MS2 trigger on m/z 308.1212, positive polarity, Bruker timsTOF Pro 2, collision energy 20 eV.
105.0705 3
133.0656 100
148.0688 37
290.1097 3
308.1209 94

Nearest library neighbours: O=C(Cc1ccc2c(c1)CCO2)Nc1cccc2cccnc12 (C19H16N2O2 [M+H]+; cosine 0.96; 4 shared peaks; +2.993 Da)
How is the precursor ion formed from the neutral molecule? [M+H]+
Monoisotopic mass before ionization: 307.1132
Possible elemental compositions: C16H19FNO2P (+0.6 ppm), C10H21N5O2S2 (+0.8 ppm), C15H15F2N3O2 (+2.2 ppm), C11H21ClF3NO3 (-7.4 ppm); 38 CHNOPSFCl formulas within 10 ppm
Candidate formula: C15H15F2N3O2
Precursor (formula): C15H16F2N3O2+
double_bond_equivalents: 9
Which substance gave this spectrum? N-[1-(2,2-difluoroethyl)-1H-pyrazol-3-yl]-3,4-dihydro-2H-1-benzopyran-4-carboxamide
Inferred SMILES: O=C(Nc1ccn(CC(F)F)n1)C1CCOc2ccccc21
